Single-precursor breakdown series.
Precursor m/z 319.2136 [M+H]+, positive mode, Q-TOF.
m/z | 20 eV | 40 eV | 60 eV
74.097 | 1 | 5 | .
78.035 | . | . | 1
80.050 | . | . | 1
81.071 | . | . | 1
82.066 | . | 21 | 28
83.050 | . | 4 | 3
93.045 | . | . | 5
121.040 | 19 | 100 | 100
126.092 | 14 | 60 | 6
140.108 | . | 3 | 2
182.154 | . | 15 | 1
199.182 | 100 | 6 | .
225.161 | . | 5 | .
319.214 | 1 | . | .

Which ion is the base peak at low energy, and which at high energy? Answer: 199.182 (C11H23N2O+) and 121.040 (C6H5N2O+), respectively.
1. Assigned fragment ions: 199.182 C11H23N2O+, 182.154 C11H20NO+, 126.092 C7H12NO+, 121.040 C6H5N2O+, 82.066 C5H8N+
2. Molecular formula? C17H26N4O2
3. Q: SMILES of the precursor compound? CC(C)N(C)C(=O)CC1CCN(C(=O)Nc2ccncc2)CC1
4. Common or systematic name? 4-{[methyl(propan-2-yl)carbamoyl]methyl}-N-(pyridin-4-yl)piperidine-1-carboxamide
